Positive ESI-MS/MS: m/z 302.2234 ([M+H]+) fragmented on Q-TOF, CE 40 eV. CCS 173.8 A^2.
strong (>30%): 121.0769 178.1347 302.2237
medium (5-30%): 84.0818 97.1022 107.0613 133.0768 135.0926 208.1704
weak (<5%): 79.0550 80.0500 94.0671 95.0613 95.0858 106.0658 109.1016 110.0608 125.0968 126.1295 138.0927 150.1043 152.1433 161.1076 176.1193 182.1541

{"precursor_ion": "C18H28N3O+", "formula": "C18H27N3O", "rdbe": "7", "smiles": "CC(C)CC1CC1C(=O)N1CCCN(c2ccncc2)CC1", "name": "rac-1-[(1R,2R)-2-(2-methylpropyl)cyclopropanecarbonyl]-4-(pyridin-4-yl)-1,4-diazepane"}
